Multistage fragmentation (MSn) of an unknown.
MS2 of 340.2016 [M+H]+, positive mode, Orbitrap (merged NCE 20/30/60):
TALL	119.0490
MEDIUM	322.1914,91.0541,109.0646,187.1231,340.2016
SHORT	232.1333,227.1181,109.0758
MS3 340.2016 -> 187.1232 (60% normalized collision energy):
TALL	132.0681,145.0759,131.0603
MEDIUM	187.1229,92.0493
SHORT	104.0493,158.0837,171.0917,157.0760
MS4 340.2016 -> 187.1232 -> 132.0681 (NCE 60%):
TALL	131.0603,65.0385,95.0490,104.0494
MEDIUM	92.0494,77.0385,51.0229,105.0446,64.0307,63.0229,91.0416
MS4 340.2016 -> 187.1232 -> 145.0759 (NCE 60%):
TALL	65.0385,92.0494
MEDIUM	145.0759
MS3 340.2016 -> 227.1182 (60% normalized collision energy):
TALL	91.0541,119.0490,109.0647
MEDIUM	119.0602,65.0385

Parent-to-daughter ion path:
C20H26N3O2+ -(C8H11NO2)-> C12H15N2+ -(C4H7)-> C8H8N2+
C20H26N3O2+ -(C8H11NO2)-> C12H15N2+ -(C3H6)-> C9H9N2+
C20H26N3O2+ -(C6H11NO)-> C14H15N2O+
Molecular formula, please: C20H25N3O2
Molecular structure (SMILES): Cc1ccc(C(=O)NCCCCCC(=O)Nc2ccccc2N)cc1
